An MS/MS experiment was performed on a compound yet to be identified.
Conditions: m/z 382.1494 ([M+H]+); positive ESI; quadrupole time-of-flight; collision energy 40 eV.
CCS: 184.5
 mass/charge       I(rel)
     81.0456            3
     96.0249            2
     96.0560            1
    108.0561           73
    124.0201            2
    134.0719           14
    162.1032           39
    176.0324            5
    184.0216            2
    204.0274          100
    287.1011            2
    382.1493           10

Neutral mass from [M+H]+: 382.1494 - 1.0073 = 381.1421 Da.
Mass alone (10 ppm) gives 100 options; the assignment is C17H18F3N5O2, error +2.3 ppm, RDBE 10.
Fragment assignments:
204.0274 C8H5F3NO2+, loss of C9H14N4
176.0324 C7H5F3NO+, loss of C10H14N4O
108.0561 C5H6N3+, loss of C12H13F3N2O2
Which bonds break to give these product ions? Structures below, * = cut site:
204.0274 *C(=O)c1cccnc1OCC(F)(F)F
176.0324 *c1cccnc1OCC(F)(F)F
These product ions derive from O=C(NC1CCN(c2cccnn2)CC1)c1cccnc1OCC(F)(F)F, molecular formula C17H18F3N5O2.
Isomers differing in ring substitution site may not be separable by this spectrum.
